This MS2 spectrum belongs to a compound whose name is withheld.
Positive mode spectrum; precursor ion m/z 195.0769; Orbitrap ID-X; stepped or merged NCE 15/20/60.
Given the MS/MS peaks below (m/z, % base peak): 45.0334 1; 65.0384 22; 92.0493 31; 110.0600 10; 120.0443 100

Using [M+H]+, the arithmetic 195.0769 - 1.0073 gives 194.0696 Da for M.
5 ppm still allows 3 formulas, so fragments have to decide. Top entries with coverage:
C9H10N2O3 +2.5 ppm, 100%
C6H11FN2O4 -3.4 ppm, 1%
C7H12F2N2S +3.6 ppm, 14%
C7H12F2N2S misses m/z 120.0443; C9H10N2O3 gets it as C7H6NO+.
Formula C9H10N2O3 matches the most product ion signal (+2.5 ppm, 6 rings plus double bonds).
Annotated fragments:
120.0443 C7H6NO+, loss of glycine (C2H5NO2)
92.0493 C6H6N+, loss of C3H5NO3
Substructures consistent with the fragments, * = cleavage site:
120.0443 *C(=O)c1ccc(N)cc1
92.0493 *c1ccc(N)cc1
Output: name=4-Aminohippuric acid; formula=C9H10N2O3; smiles=Nc1ccc(C(=O)NCC(=O)O)cc1
How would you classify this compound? Benzene and substituted derivatives / Benzoic acids and derivatives
